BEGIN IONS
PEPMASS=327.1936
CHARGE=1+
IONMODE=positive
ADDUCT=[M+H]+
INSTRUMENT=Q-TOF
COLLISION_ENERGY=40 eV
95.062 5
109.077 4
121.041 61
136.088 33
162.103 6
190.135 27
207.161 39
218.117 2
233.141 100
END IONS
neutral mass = 326.1855
precursor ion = C17H23N6O+
formula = C17H22N6O
smiles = CCc1cc(N2CCC(NC(=O)Nc3cccnc3)CC2)ncn1
